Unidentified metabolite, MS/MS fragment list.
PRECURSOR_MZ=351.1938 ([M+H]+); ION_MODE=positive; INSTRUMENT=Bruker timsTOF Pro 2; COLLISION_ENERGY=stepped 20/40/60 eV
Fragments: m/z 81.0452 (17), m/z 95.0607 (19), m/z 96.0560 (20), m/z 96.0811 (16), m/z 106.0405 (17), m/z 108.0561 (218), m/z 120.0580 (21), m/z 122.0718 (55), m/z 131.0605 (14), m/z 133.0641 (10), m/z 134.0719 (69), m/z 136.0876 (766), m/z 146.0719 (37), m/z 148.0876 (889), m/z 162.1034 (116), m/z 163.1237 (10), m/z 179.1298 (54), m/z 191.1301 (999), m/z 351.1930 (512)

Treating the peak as [M+H]+ leaves a neutral of 351.1938 - 1.0073 = 350.1865 Da.
Taking C19H22N6O from the 41 candidates at 10 ppm (+2.9 ppm error, RDBE 12).
Product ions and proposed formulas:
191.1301 C10H15N4+, loss of C9H8N2O
162.1034 C9H12N3+, loss of C10H11N3O
148.0876 C8H10N3+, loss of C11H13N3O
136.0876 C7H10N3+, loss of C12H13N3O
134.0719 C7H8N3+, loss of C12H15N3O
122.0718 C6H8N3+, loss of C13H15N3O
108.0561 C5H6N3+, loss of C14H17N3O
Compound: c1ccc(-c2noc(CCN3CCCN(c4cccnn4)CC3)n2)cc1; Formula: C19H22N6O
